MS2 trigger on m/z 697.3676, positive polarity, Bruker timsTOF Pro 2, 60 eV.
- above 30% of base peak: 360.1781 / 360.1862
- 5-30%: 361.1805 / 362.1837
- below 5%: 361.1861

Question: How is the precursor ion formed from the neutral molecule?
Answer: [2M+Na]+
Question: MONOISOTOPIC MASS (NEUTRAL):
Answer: 337.1903
Question: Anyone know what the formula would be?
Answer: C19H23N5O
Question: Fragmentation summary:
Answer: 360.1781 C19H23N5NaO+
